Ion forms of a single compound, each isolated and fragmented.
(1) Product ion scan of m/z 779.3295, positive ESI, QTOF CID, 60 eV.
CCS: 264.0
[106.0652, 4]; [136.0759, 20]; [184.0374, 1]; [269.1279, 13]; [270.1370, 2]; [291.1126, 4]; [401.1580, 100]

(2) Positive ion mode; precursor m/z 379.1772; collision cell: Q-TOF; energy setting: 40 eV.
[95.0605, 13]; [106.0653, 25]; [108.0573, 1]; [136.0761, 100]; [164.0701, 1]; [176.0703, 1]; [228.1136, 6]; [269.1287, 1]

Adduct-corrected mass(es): 378.1701 from 779.3295 as [2M+Na]+; 378.1699 from 379.1772 as [M+H]+.
1. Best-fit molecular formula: C21H22N4O3
2. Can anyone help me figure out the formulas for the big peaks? from the [2M+Na]+ precursor, 401.1580 C21H22N4NaO3+, 269.1279 C16H17N2O2+, 136.0759 C8H10NO+, 106.0652 C7H8N+
3. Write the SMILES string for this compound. COc1cccc(NC(=O)CN(Cc2nc(C3CC3)no2)c2ccccc2)c1
4. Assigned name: 2-{[(3-cyclopropyl-1,2,4-oxadiazol-5-yl)methyl](phenyl)amino}-N-(3-methoxyphenyl)acetamide
